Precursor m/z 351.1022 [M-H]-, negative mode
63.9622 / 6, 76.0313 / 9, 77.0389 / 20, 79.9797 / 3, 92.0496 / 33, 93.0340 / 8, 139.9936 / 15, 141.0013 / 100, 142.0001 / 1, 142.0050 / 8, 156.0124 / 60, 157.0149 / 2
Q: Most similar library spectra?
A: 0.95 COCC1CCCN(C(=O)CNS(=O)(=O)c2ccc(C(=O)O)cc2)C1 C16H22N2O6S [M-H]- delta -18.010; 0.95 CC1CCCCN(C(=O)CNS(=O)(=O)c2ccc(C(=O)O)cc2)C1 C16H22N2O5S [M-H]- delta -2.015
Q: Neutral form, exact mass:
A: 352.1093
Q: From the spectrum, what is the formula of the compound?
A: C16H20N2O5S
Q: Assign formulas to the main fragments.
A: 156.0124 C6H6NO2S-; 141.0013 C6H5O2S-; 139.9936 C6H4O2S-; 93.0340 C6H5O-; 92.0496 C6H6N-; 77.0389 C6H5-; 76.0313 C6H4-; 63.9622 O2S-
Q: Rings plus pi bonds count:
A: 8
Q: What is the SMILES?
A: c1(S(=O)(=O)NCC(=O)N2CC3CCCC3C2)ccc(C(=O)O)cc1
Q: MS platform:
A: Bruker timsTOF Pro 2
Q: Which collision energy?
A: 60 eV
Q: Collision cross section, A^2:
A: 254.5
